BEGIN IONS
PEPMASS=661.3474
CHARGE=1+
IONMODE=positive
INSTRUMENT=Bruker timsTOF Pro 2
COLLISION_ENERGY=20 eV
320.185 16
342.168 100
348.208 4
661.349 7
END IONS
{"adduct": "[2M+Na]+", "formula": "C18H25NO4", "precursor_ion": "C36H50N2NaO8+"}
